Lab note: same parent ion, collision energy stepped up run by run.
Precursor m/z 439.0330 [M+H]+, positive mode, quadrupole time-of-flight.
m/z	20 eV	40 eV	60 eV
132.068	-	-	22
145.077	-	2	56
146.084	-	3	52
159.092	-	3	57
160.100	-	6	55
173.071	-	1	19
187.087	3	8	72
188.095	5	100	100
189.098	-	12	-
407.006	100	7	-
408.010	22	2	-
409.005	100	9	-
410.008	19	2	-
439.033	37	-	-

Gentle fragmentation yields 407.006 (C17H16BrN2O3S+) as the main ion, while stronger fragmentation makes 188.095 (C11H12N2O+) the main ion.
Question: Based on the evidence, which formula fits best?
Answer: C18H19BrN2O4S
Question: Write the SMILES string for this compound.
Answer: COCCN1C(=O)CCc2cc(NS(=O)(=O)c3ccccc3Br)ccc21
